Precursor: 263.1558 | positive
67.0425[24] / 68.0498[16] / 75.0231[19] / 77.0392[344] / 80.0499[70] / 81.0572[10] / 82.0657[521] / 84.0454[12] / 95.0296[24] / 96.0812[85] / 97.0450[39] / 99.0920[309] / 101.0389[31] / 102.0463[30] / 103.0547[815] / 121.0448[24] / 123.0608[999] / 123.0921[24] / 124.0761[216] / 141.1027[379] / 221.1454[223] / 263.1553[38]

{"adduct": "[M+H]+", "formula": "C15H19FN2O", "precursor_ion": "C15H20FN2O+", "fragments": "221.1454 C13H18FN2+, 141.1027 C7H13N2O+, 124.0761 C7H10NO+, 123.0608 C8H8F+, 103.0547 C8H7+, 99.0920 C5H11N2+, 96.0812 C6H10N+, 82.0657 C5H8N+", "rdbe": "7", "smiles": "CC(NC1CC(=O)N(C2CC2)C1)c1cccc(F)c1", "instrument": "Bruker timsTOF Pro 2", "collision_energy": "stepped 20/40/60 eV", "ccs": "161.0"}
